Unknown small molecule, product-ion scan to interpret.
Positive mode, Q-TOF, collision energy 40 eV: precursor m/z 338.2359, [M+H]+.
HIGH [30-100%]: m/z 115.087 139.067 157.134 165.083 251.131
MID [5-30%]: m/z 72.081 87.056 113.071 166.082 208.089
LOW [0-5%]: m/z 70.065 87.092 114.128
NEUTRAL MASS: 337.2278
PRECURSOR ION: C17H29FN5O+
FORMULA: C17H28FN5O
RDBE: 6
GROUPS: tertiary amine, aniline nitrogen, urea, pyridine, piperazine, aryl fluoride
SMILES: CCN(CCNC(=O)N1CCN(c2ncccc2F)CC1)C(C)C
